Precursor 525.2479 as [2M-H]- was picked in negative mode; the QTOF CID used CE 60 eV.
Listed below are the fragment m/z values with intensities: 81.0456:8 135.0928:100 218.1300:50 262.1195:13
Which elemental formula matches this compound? C13H17N3O3. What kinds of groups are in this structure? carboxylic acid; lactam; imidazole. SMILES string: C1CC1N1C(=O)CCC(C(=O)O)C1c1cncn1C.
